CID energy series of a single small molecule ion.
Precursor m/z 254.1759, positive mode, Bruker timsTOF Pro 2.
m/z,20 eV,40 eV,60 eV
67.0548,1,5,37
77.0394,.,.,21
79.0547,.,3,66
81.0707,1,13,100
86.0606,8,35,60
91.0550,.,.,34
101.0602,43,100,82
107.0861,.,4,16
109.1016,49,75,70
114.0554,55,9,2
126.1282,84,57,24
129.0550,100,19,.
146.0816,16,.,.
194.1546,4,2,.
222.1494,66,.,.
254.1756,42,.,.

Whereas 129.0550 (C6H9O3+) is the most intense fragment under gentle conditions, 81.0707 (C6H9+) prevails under harsh ones.
1. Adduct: [M+H]+
2. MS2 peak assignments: 222.1494 C13H20NO2+; 146.0816 C6H12NO3+; 129.0550 C6H9O3+; 126.1282 C8H16N+; 114.0554 C5H8NO2+; 109.1016 C8H13+; 107.0861 C8H11+; 101.0602 C5H9O2+
3. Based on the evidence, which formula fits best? C14H23NO3
4. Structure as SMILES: COC(=O)CCCC(=O)NC1CC12CCCCC2
